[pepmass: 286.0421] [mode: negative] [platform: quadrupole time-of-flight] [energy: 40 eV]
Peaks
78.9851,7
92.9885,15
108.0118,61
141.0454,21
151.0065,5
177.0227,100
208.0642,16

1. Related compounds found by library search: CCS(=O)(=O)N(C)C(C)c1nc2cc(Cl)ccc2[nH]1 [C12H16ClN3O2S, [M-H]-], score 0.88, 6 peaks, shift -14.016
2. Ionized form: [M-H]-
3. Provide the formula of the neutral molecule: C11H14ClN3O2S
4. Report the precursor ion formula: C11H13ClN3O2S-
5. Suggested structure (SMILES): CC(c1nc2cc(Cl)ccc2[nH]1)N(C)S(C)(=O)=O
